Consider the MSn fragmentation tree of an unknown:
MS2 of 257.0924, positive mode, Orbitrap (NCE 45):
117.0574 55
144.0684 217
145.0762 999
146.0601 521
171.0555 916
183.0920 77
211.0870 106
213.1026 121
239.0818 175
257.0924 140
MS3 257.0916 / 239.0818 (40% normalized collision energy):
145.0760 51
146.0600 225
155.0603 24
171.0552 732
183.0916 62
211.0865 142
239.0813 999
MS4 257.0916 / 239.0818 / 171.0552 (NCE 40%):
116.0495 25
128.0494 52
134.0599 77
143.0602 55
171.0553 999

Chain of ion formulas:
C14H13N2O3+, minus H2O gives C14H11N2O2+, minus C4H4O gives C10H7N2O+
Q: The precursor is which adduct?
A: [M+H]+
Q: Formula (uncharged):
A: C14H12N2O3
Q: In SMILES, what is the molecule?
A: O=C(O)C1CC1C(=O)Nc1ccc2ncccc2c1
